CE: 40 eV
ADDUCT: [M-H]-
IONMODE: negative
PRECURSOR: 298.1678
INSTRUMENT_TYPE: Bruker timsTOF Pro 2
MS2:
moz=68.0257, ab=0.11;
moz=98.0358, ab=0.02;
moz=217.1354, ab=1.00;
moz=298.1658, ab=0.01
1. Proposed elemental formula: C16H21N5O
2. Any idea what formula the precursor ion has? C16H20N5O-
3. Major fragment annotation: 217.1354 C13H17N2O-; 68.0257 C2H2N3-
4. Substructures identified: amide, aniline nitrogen, benzene ring
5. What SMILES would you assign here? O=C(NCc1c[nH]nn1)c1ccc(N2CCCCCC2)cc1
